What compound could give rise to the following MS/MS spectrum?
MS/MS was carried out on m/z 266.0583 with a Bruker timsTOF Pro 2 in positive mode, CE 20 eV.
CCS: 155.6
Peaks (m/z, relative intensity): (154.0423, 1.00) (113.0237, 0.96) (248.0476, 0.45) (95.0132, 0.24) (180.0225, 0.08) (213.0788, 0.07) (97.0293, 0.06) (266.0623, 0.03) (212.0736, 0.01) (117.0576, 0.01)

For [M+H]+ the neutral molecule weighs 266.0583 - 1.0073 = 265.0510.
Formula: C13H12ClNO3, +1.7 ppm, RDBE 8 (one of 33 candidates at 10 ppm).
Peak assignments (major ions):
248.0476 C13H11ClNO2+, loss of water (H2O)
180.0225 C9H7ClNO+, loss of C4H6O2
154.0423 C8H9ClN+, loss of C5H4O3
113.0237 C5H5O3+, loss of C8H8ClN
95.0132 C5H3O2+, loss of C8H10ClNO
Our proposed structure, O=C(O)C1(C(=O)N2CCc3ccc(Cl)cc32)CC1, matches the formula C13H12ClNO3.
